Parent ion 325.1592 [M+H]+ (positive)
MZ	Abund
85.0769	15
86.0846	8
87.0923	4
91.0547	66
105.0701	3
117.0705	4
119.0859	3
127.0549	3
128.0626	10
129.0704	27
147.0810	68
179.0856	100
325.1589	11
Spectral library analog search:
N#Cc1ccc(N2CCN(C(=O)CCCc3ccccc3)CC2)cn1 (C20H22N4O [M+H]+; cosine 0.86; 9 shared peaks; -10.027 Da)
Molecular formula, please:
C16H24N2O3S
Resolved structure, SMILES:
CCS(=O)(=O)N1CCN(C(=O)CCCc2ccccc2)CC1
Which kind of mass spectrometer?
Bruker timsTOF Pro 2
CE:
stepped 20/40/60 eV
Collision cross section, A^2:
171.4
